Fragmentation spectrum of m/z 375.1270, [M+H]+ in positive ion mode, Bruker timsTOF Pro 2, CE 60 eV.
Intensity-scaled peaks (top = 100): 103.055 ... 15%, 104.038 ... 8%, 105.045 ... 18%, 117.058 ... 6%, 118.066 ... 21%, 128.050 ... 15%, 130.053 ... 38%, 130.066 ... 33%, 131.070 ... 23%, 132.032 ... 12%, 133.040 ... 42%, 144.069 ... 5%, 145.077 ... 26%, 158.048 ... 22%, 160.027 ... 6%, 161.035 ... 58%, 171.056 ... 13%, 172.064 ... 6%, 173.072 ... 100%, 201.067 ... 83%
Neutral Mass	374.1190
Precursor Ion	C18H17F2N4O3+
Formula	C18H16F2N4O3
Rdbe	12
Groups	amide; benzene ring; pyridine; imidazole
Smiles	O=C(NCc1ccc(OC(F)F)cn1)c1ccc2c(c1)[nH]c(=O)n2C1CC1
